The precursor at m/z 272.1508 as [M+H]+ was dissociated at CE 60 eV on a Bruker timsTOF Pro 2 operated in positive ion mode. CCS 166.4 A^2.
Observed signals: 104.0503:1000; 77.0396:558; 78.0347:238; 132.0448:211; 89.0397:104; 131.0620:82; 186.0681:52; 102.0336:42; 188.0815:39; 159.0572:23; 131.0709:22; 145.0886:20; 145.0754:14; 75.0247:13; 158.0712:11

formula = C14H17N5O
smiles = Cc1cc(-n2cncn2)ccc1C(=O)N1CCNCC1
